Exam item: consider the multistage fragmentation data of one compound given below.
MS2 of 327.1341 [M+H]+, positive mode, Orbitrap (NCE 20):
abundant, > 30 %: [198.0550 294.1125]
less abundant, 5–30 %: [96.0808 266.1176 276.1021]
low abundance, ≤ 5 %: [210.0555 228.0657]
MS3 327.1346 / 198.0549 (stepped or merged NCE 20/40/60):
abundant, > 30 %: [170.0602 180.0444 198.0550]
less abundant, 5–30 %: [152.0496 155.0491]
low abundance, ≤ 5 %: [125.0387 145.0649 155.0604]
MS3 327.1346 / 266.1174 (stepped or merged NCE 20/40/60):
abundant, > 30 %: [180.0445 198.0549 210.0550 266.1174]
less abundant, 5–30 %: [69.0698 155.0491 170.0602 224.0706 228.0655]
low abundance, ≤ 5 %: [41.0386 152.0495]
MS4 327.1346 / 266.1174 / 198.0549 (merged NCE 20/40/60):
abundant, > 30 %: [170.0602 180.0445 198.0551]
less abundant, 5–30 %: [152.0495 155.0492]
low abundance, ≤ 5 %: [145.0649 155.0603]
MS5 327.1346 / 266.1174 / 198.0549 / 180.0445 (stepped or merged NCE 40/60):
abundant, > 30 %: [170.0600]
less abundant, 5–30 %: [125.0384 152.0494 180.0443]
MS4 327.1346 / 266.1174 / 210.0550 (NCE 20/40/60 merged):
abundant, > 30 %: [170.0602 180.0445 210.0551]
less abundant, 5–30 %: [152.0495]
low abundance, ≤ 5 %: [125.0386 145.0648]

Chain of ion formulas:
C18H19N2O4+, minus C6H11NO2 gives C12H8NO2+
C18H19N2O4+, minus CH3NO2 gives C17H16NO2+, minus C5H8 gives C12H8NO2+, minus H2O gives C12H6NO+
C18H19N2O4+, minus CH3NO2 gives C17H16NO2+, minus C4H8 gives C13H8NO2+
Q: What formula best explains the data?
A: C18H18N2O4
Q: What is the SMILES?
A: O=C(CCCCCN1C(=O)c2cccc3cccc(c23)C1=O)NO
Q: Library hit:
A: scriptaid
